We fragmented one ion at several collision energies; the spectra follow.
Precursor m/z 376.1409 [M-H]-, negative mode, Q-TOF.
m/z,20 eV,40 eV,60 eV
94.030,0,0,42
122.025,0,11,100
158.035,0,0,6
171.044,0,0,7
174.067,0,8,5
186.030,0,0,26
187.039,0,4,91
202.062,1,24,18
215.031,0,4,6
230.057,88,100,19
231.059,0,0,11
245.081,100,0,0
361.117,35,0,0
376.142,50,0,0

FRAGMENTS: 361.117 C19H15N5O3-; 230.057 C11H8N3O3-; 202.062 C10H8N3O2-; 94.030 C5H4NO-
FORMULA: C20H19N5O3
SMILES: COc1ccc(NC(=O)c2cnn(C)c2)cc1OCc1cn2ccccc2n1
